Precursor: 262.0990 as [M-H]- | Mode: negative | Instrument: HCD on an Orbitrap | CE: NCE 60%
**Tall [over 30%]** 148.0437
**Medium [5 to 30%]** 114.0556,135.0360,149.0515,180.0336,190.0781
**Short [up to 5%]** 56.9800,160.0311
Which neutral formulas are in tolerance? C13H14FN3O2 (-2.8 ppm), C5H16ClF2N7O (-3.9 ppm), C8H17N5O3S (+4.1 ppm), C14H18NO2P (-4.7 ppm); 8 CHNOPSFCl formulas within 5 ppm
What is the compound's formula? C13H14FN3O2
RDB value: 8
Suggested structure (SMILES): O=C(O)C1CCCN1Cc1nc2c(F)cccc2[nH]1
